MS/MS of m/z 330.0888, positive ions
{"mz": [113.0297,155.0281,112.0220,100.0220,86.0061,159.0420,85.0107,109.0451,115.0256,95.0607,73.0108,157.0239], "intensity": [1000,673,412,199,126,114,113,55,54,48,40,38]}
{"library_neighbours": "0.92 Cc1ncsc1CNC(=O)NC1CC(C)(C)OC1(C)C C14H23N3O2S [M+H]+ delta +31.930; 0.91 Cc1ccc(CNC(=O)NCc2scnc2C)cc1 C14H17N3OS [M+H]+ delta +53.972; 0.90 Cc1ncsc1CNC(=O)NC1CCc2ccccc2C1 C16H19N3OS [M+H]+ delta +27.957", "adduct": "[M+H]+", "neutral_mass": "329.0810", "formula": "C14H14F3N3OS", "fragments": "155.0281 C6H7N2OS+, 113.0297 C5H7NS+, 112.0220 C5H6NS+", "groups": "urea; benzene ring; thiazole; trifluoromethyl", "smiles": "Cc1ncsc1CNC(=O)NCc1cccc(C(F)(F)F)c1", "instrument": "Bruker timsTOF Pro 2", "collision_energy": "60 eV", "ccs": "166.5"}
